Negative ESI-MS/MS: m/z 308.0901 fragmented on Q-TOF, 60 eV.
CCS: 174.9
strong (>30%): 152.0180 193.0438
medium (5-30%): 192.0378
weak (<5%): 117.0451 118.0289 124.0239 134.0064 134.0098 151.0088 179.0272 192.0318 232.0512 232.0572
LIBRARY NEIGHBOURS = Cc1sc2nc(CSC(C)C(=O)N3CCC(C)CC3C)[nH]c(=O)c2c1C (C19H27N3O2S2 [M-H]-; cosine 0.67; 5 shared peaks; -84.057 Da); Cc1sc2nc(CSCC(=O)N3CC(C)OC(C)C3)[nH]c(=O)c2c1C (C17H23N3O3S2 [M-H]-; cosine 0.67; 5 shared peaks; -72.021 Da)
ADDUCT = [M-H]-
NEUTRAL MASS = 309.0970
FORMULA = C14H19N3OS2
FRAGMENTS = 193.0438 C9H9N2OS-; 179.0272 C8H7N2OS-
SMILES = s1c(C)c(C)c2c(=O)[nH]c(CN(C)C3CCSC3)nc12
